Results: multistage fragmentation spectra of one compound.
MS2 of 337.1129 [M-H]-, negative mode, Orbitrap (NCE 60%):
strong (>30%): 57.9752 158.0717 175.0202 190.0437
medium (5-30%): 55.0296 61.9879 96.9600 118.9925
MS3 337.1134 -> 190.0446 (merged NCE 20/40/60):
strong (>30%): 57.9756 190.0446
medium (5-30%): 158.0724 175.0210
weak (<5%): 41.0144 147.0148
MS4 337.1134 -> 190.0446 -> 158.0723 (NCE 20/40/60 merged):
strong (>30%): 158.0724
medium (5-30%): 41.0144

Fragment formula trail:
C18H17N4OS- -(C9H9NO)-> C9H8N3S- -(S)-> C9H8N3-
{"formula": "C18H18N4OS", "smiles": "Cc1ccc(NC(=O)CSc2nnc(-c3ccccc3)n2C)cc1"}
